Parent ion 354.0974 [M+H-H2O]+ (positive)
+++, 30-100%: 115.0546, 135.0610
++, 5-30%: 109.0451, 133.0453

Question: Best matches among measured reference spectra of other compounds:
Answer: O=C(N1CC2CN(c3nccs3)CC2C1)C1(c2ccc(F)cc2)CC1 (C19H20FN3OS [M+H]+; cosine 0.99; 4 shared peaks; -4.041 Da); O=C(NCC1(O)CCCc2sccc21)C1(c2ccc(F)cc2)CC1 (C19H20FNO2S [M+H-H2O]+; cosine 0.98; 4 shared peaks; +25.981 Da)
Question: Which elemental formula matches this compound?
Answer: C20H18FNO3S
Question: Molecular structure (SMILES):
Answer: O=C(NCC(O)c1ccc(-c2ccco2)s1)C1(c2ccc(F)cc2)CC1
Question: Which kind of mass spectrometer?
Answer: Orbitrap ID-X
Question: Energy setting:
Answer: NCE 60%
